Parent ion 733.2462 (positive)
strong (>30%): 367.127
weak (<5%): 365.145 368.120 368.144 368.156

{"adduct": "[2M+H]+", "formula": "C18H17F3N2O3", "instrument": "Bruker timsTOF Pro 2", "collision_energy": "20 eV", "ccs": "267.3"}
